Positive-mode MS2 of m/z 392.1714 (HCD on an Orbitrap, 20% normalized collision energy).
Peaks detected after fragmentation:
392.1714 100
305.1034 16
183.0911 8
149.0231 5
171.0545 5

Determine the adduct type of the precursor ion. [M+H]+
What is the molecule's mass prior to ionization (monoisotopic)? 391.1644
Determine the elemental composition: C21H21N5O3
Annotated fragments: 305.1034 C17H13N4O2+, 183.0911 C12H11N2+, 171.0545 C10H7N2O+
Parent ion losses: C4H9NO (morpholine) to 305.1034
What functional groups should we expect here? amide, benzene ring, morpholine
Molecular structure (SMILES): Cc1c(NC(=O)c2ccc(-n3cnnc3)cc2)cccc1C(=O)N1CCOCC1
